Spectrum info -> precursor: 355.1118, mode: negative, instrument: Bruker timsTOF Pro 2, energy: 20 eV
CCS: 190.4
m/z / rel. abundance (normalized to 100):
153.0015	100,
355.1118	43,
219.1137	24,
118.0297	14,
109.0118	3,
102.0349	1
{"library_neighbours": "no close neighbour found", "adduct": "[M-H]-", "formula": "C19H20N2O3S", "fragments": "118.0297 C7H4NO-, 109.0118 C6H5S-", "smiles": "COCC(C)(O)CNC(=O)c1ccccc1Sc1ccccc1C#N", "name": "2-[(2-cyanophenyl)sulfanyl]-N-(2-hydroxy-3-methoxy-2-methylpropyl)benzamide"}
